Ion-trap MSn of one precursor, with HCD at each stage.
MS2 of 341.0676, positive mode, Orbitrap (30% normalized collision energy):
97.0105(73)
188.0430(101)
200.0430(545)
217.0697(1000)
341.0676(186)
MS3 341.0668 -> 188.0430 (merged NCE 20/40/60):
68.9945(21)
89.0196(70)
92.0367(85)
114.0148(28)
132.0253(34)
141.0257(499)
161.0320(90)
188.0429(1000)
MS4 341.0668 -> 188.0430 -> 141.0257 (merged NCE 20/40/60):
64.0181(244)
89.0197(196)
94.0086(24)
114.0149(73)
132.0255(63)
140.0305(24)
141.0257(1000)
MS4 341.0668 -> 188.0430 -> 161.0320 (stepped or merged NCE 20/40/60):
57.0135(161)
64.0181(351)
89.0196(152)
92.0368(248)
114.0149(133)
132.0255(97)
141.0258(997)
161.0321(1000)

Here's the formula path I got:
C14H12F3N4OS+ -(C7H7NOS)-> C7H5F3N3+ -(CH2FN)-> C6H3F2N2+
C14H12F3N4OS+ -(C7H7NOS)-> C7H5F3N3+ -(CHN)-> C6H4F3N2+
ADDUCT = [M+H]+
FORMULA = C14H11F3N4OS
SMILES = O=C(Cc1ccsc1)NCc1nnc2cc(C(F)(F)F)ccn12
